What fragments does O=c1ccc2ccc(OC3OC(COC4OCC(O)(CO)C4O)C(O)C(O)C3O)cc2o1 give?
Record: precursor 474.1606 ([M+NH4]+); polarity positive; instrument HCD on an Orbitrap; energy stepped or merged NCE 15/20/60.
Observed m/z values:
mz,intensity,formula
107.049,3,
119.049,5,C8H7O+
153.018,7,C7H5O4+
163.039,100,C9H7O3+
325.092,78,C15H17O8+
361.025,3,
403.017,2,
